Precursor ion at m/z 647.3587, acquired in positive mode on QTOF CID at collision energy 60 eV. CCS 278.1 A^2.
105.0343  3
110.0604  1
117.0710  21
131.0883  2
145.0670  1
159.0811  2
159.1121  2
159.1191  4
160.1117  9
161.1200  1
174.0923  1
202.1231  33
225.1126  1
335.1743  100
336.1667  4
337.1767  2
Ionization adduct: [2M+Na]+. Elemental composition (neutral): C19H24N2O2. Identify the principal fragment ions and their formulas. 202.1231 C13H16NO+, 160.1117 C11H14N+, 117.0710 C9H9+. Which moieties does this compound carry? amide, benzene ring, piperidine. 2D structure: CC(C)c1cc(C(=O)N2CCC(C)(c3ccccc3)CC2)no1.
